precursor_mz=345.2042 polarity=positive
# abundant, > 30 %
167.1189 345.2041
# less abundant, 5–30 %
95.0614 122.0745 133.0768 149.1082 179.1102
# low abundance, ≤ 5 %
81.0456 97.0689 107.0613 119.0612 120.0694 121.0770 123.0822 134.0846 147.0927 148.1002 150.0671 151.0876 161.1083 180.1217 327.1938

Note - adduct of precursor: [M+H]+
What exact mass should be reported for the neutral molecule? 344.1961
Neutral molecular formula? C17H24N6O2
Main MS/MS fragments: 167.1189 C9H15N2O+, 149.1082 C9H13N2+, 133.0768 C8H9N2+, 121.0770 C7H9N2+, 95.0614 C5H7N2+
Which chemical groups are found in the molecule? amide, imidazole, pyrimidine
Structure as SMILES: CNc1nc(C)cc(C(=O)NCC2CCCOC2c2nccn2C)n1
Instrument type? Bruker timsTOF Pro 2
CE: 20/40/60 eV combined
Collision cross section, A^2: 186.7
